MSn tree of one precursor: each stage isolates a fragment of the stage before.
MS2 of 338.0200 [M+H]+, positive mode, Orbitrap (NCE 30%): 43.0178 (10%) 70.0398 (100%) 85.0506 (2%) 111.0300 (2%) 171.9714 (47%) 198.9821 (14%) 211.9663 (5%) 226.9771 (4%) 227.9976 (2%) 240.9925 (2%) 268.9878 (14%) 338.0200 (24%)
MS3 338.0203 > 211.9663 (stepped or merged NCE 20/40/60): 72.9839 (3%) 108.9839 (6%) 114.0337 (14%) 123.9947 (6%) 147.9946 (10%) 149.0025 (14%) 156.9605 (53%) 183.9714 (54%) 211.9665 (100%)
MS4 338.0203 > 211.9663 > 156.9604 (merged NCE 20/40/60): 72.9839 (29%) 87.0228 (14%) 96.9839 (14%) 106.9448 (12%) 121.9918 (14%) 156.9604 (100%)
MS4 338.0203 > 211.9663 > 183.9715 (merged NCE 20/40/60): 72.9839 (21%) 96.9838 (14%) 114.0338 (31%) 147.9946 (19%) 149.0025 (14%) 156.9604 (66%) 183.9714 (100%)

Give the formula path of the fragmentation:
C13H10Cl2N5O2+ -(C4H6N4O)-> C9H4Cl2NO+ -(C2HNO)-> C7H3Cl2+
C13H10Cl2N5O2+ -(C4H6N4O)-> C9H4Cl2NO+ -(CO)-> C8H4Cl2N+
Q: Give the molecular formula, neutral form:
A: C13H9Cl2N5O2
Q: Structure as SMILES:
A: Cc1onc(-c2c(Cl)cccc2Cl)c1C(=O)Nn1cnnc1
